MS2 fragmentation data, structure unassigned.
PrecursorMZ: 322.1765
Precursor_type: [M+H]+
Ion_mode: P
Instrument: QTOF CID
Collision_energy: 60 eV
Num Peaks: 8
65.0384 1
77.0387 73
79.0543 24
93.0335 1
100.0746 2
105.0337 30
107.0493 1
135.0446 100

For [M+H]+ the neutral molecule weighs 322.1765 - 1.0073 = 321.1692.
formula_candidates=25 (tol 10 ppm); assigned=C16H23N3O4; error=+1.1 ppm; rdbe=7
The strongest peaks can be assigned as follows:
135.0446 C8H7O2+, loss of C8H17N3O2
105.0337 C7H5O+, loss of C9H19N3O3
79.0543 C6H7+, loss of C10H17N3O4
77.0387 C6H5+, loss of C10H19N3O4; phenyl
Note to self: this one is CN1CCOC(CN(CC(N)=O)Cc2cccc3c2OCO3)C1, C16H23N3O4.
